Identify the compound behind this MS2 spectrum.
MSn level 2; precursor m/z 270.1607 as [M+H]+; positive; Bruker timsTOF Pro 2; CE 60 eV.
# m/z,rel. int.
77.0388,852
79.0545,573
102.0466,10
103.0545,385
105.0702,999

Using [M+H]+, the arithmetic 270.1607 - 1.0073 gives 269.1534 Da for M.
formula_candidates=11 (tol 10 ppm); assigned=C16H19N3O; error=+2.3 ppm; rdbe=9
Formulas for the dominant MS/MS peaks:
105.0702 C8H9+, loss of C8H11N3O
103.0545 C8H7+, loss of C8H13N3O
79.0545 C6H7+, loss of C10H13N3O
77.0388 C6H5+, loss of C10H15N3O; phenyl
Candidate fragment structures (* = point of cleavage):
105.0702 *Cc1ccc(C)cc1
103.0545 *Cc1ccc(C)cc1
79.0545 *c1ccc(*)cc1
77.0388 *c1ccc(*)cc1
The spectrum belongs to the C16H19N3O compound Cc1ccc(CNc2oc(CC(C)C)nc2C#N)cc1.
